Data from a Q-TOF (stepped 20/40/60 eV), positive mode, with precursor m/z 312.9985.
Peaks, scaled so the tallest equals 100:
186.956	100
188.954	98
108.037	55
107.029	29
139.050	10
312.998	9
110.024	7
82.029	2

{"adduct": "[M+H]+", "neutral_mass": "311.9910", "precursor_ion": "C12H11BrFN2O2+", "fragments": "186.956 C7H5BrF+, 139.050 C6H7N2O2+, 110.024 C5H4NO2+, 108.037 C7H5F+, 107.029 C7H4F+", "formula": "C12H10BrFN2O2", "smiles": "Cc1cc(C(=O)NCc2cc(Br)ccc2F)on1"}
